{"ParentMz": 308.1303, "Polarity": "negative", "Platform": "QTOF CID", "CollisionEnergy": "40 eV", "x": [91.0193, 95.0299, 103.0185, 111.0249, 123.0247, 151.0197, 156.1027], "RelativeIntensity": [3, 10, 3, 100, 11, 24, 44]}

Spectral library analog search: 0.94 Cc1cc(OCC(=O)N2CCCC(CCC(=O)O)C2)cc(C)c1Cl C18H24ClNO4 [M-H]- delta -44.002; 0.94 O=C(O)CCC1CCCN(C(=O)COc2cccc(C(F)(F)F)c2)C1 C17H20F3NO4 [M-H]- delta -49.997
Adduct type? [M-H]-
Composition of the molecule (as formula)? C16H20FNO4
Annotated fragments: 156.1027 C8H14NO2-, 151.0197 C8H4FO2-, 111.0249 C6H4FO-
functional_groups: carboxylic acid; amide; benzene ring; piperidine; aryl fluoride
Q: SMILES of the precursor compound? c1cc(F)ccc1OCC(=O)N1CCCC(CCC(=O)O)C1
